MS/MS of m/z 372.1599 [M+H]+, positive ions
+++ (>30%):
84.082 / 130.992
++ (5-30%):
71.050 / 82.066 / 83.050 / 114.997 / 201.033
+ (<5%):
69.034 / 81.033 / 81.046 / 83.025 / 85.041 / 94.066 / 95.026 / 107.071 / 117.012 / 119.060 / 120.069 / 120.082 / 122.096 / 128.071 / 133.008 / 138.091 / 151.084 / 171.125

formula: C16H25N3O5S
fragments: 201.033 C7H9N2O3S+, 130.992 C3H3N2O2S+, 84.082 C5H10N+
smiles: N1(S(=O)(=O)c2cnn(C3CCOC3)c2)CC(C)(C)OC2(CCOC2)C1
instrument: Bruker timsTOF Pro 2
collision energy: 60 eV
ccs: 186.0
